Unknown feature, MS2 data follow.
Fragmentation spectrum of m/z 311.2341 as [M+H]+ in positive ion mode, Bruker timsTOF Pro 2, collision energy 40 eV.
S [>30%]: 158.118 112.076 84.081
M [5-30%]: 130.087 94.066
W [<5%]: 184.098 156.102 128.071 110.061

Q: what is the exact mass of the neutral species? 310.2256
Can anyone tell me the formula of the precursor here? C17H31N2O3+
Main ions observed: 158.118 C8H16NO2+, 156.102 C8H14NO2+, 130.087 C6H12NO2+, 128.071 C6H10NO2+, 112.076 C6H10NO+, 94.066 C6H8N+, 84.081 C5H10N+
Calculated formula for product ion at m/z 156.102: C8H14NO2+
Which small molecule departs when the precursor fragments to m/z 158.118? C9H15NO
Which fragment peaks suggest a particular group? 84.081 = tetrahydropyridinium (piperidine type)
Formula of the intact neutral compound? C17H30N2O3
Unsaturation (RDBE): 4
What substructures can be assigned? ester, urea, piperidine
Annotation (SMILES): CCOC(=O)C1CCN(C(=O)NC2CCCC(C)C2C)CC1
